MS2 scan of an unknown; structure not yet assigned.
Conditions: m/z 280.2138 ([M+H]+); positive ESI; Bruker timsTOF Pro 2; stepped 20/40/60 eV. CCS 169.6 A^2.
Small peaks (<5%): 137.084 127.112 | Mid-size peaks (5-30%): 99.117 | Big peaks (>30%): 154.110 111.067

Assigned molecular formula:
C14H25N5O
Structure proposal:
CCCC(CCC)C(=O)NC(C)c1nnnn1C1CC1
What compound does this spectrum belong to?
N-[1-(1-cyclopropyl-1H-1,2,3,4-tetrazol-5-yl)ethyl]-2-propylpentanamide
